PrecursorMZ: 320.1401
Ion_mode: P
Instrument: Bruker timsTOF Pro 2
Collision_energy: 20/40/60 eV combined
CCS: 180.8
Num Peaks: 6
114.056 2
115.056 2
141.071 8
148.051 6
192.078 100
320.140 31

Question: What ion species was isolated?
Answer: [M+H]+
Question: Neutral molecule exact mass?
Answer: 319.1321
Question: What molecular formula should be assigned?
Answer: C19H17N3O2
Question: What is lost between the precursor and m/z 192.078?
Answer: C10H8
Question: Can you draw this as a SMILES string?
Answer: N#Cc1nc(Cc2cccc3ccccc23)oc1N1CCOCC1
